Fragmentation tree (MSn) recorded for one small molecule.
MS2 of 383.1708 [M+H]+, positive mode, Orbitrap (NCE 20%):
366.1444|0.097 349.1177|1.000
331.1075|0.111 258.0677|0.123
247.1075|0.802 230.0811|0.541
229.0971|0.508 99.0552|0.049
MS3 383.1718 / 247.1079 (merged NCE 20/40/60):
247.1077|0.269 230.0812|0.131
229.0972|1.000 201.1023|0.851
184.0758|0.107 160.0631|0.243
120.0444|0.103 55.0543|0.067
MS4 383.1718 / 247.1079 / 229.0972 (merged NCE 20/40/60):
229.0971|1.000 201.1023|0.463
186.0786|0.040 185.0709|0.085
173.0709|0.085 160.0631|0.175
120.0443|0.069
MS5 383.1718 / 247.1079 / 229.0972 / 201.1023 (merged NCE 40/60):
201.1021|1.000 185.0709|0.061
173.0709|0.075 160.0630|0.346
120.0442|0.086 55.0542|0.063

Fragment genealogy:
C20H23N4O4+, minus C7H8N2O gives C13H15N2O3+, minus H2O gives C13H13N2O2+, minus CO gives C12H13N2O+
formula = C20H22N4O4
smiles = NC(=O)c1ccccc1NC(=O)CCCCC(=O)Nc1ccccc1C(N)=O
